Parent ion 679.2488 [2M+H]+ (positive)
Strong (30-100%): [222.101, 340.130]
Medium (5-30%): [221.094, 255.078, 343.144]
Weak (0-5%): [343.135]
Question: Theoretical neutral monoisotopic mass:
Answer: 339.1219
Question: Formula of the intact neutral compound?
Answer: C18H17N3O4
Question: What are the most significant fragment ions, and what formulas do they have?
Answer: 340.130 C18H18N3O4+; 255.078 C14H11N2O3+; 221.094 C11H13N2O3+
Question: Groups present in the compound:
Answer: amide; nitrile; benzene ring; furan
Question: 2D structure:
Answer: C1C(C(=O)NC)CN1C(=O)c1ccc(COc2ccccc2C#N)o1
Question: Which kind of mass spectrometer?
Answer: Bruker timsTOF Pro 2
Question: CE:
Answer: 40 eV
Question: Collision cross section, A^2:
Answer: 252.0
